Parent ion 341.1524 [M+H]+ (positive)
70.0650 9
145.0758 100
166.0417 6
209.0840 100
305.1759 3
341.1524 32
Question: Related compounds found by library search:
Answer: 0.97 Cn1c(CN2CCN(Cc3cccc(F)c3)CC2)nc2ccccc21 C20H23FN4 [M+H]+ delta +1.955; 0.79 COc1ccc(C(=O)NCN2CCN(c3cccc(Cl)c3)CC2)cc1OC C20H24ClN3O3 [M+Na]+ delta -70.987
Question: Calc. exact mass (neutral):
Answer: 340.1455
Question: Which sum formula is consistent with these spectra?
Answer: C19H21ClN4
Question: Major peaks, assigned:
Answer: 209.0840 C11H14ClN2+; 166.0417 C9H9ClN+; 145.0758 C9H9N2+; 70.0650 C4H8N+
Question: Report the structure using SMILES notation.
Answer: Cn1c(CN2CCN(c3cccc(Cl)c3)CC2)nc2ccccc21
Question: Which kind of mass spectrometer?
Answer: Orbitrap ID-X
Question: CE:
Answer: 30% (normalized)
